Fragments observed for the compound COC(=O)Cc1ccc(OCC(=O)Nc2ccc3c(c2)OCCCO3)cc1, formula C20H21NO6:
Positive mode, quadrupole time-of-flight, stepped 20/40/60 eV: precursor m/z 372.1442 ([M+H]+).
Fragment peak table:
peaks <- data.frame(mass = c(91.054, 109.053, 119.049, 148.040, 163.076, 165.079, 178.087, 179.071, 206.081, 207.089, 312.124, 372.145),
  h = c(20, 22, 29, 22, 35, 20, 100, 21, 32, 27, 43, 64),
  ion = c("C7H7+", "C6H7NO+", "C8H7O+", "C8H6NO2+", "C10H11O2+", "C9H11NO2+", "C10H12NO2+", "C10H11O3+", "C11H12NO3+", NA, "C18H18NO4+", "C20H22NO6+"))
